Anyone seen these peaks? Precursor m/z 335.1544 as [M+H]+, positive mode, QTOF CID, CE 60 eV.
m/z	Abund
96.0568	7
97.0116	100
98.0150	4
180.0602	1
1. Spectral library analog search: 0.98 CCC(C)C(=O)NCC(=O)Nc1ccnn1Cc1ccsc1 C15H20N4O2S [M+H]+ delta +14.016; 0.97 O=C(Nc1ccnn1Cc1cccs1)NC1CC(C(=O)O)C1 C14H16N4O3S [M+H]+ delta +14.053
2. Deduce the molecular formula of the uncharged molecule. C16H22N4O2S
3. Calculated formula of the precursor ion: C16H23N4O2S+
4. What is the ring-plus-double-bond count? 8
5. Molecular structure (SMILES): CC(C)(C)CC(=O)NCC(=O)Nc1ccnn1Cc1ccsc1
